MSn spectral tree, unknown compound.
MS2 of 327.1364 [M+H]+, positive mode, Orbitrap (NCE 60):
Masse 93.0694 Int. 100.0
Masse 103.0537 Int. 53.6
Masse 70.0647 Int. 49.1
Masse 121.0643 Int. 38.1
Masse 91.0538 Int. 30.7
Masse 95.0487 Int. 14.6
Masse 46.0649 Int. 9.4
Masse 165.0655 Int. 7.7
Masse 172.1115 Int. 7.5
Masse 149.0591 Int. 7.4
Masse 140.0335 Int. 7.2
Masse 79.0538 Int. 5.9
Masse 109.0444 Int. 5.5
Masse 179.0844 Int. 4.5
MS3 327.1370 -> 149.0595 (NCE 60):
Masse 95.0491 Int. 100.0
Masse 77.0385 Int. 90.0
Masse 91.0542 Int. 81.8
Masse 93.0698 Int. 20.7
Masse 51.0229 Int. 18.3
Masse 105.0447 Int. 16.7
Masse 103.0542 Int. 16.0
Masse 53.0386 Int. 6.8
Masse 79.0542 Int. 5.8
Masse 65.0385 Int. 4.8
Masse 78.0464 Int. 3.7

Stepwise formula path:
C15H23N2O4S+ -(C6H14N2O2S)-> C9H9O2+
1. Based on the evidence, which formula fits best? C15H22N2O4S
2. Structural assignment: CCNS(=O)(=O)C1CCN(C(C(=O)O)c2ccccc2C)C1
